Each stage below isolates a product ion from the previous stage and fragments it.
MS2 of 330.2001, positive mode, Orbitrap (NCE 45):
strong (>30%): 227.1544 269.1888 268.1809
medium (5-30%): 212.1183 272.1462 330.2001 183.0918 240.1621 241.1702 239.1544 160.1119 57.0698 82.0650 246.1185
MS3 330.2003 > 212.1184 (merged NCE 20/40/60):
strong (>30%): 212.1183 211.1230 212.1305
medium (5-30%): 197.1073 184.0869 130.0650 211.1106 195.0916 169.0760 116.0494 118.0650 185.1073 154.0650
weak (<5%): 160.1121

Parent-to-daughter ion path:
C19H28N3S+ -(C6H14S)-> C13H14N3+
1. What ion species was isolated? [M+H]+
2. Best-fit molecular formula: C19H27N3S
3. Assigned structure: CCSC1=NC2(CCNCC2)N=C1c1ccc(C(C)(C)C)cc1
